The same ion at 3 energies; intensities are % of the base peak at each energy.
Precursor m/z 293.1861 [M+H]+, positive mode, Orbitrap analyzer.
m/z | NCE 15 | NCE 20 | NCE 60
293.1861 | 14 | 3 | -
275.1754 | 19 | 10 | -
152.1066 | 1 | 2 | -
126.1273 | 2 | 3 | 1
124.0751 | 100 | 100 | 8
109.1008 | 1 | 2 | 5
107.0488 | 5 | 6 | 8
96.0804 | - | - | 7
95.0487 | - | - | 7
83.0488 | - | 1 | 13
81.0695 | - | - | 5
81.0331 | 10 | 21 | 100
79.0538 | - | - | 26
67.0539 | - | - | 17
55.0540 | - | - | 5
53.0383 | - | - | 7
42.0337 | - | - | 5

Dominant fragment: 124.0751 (C7H10NO+) at low energy, 81.0331 (C5H5O+) at high energy.
{"fragments": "275.1754 C16H23N2O2+; 124.0751 C7H10NO+; 83.0488 C5H7O+; 81.0331 C5H5O+; 79.0538 C6H7+; 67.0539 C5H7+", "formula": "C16H24N2O3", "smiles": "O=C(NCCC1CCCCC1O)NC1CC1c1ccco1"}
